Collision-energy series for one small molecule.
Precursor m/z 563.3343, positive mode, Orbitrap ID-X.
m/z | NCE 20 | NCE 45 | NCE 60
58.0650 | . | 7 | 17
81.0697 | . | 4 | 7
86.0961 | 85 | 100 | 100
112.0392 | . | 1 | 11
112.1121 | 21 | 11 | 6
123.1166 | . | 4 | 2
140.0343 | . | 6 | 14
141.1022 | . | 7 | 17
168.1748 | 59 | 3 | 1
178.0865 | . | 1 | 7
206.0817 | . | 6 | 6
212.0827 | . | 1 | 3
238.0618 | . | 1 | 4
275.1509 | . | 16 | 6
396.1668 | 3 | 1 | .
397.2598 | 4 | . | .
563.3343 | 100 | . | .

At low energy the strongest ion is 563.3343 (C31H43N6O4+), but at high energy 86.0961 (C5H12N+) outgrows it.
Adduct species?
[M+H]+
Peak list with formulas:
275.1509 C14H19N4O2+, 168.1748 C11H22N+, 141.1022 C7H13N2O+, 112.1121 C7H14N+, 86.0961 C5H12N+, 58.0650 C3H8N+
Q: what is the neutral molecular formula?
C31H42N6O4
SMILES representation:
CCN1C(C)(C)CC(Oc2ccc(C(=O)Nc3ccc(NC(=O)Nc4cc(C(C)(C)C)on4)cc3)nc2)CC1(C)C
